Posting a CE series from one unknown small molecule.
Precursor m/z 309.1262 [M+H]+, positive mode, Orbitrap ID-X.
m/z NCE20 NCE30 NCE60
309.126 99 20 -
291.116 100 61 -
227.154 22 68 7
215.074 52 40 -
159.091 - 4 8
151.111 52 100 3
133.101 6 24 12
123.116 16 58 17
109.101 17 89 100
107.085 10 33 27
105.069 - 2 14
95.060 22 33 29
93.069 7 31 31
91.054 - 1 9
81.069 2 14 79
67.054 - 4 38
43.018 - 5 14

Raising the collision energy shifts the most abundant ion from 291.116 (C15H19N2O2S+) to 109.101 (C8H13+).
Which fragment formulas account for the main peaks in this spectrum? 291.116 C15H19N2O2S+, 215.074 C10H15O3S+, 151.111 C10H15O+, 133.101 C10H13+, 123.116 C9H15+, 109.101 C8H13+, 107.085 C8H11+, 105.069 C8H9+
Give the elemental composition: C15H20N2O3S
Structural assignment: CC1(C)C2CCC1(CS(=O)(=O)Nc1ccccn1)C(=O)C2
